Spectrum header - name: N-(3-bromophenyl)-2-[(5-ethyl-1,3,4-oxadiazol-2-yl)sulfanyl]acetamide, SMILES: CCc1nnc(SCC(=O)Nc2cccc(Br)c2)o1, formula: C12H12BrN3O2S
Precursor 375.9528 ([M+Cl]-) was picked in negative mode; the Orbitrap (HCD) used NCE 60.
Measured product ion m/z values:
41.9980 21 CNO-
57.9751 58 CNS-
78.9183 5 Br-
97.0400 14
129.0121 39
194.9554 100
209.9651 4
265.9928 6
